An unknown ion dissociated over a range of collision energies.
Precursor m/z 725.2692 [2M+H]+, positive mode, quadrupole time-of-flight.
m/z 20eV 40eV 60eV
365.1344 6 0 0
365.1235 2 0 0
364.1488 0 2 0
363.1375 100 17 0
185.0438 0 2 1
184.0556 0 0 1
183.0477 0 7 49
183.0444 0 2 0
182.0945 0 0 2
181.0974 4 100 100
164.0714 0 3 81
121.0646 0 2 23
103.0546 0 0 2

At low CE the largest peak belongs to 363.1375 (C18H23N2O4S+); by high CE, 181.0974 (C9H13N2O2+) is largest.
1. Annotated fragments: 363.1375 C18H23N2O4S+, 183.0477 C9H11O2S+, 181.0974 C9H13N2O2+, 164.0714 C9H10NO2+, 121.0646 C8H9O+
2. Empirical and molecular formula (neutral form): C18H22N2O4S
3. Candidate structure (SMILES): c1(C(C)NC(=O)c2coc(C3CCCC3)n2)ccc(S(C)(=O)=O)cc1
4. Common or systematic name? 2-cyclopentyl-N-[1-(4-methanesulfonylphenyl)ethyl]-1,3-oxazole-4-carboxamide
